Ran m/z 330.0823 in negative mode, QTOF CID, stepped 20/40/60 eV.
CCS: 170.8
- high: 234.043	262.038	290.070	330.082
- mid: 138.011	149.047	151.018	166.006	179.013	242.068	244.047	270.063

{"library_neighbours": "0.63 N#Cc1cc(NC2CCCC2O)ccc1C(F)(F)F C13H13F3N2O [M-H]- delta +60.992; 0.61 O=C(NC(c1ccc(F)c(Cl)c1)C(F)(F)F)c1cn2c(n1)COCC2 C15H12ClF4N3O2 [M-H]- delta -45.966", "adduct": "[M-H]-", "candidate_formulas": "C12H12F3N5O3 (+1.1 ppm), C10H18FNO10 (-5.7 ppm), C11H22FNO5S2 (-8.4 ppm); 66 CHNOPSFCl formulas within 10 ppm", "formula": "C12H12F3N5O3", "smiles": "Cn1cnc2c(C(=O)N3CCOCC3C(F)(F)F)n[nH]c2c1=O"}
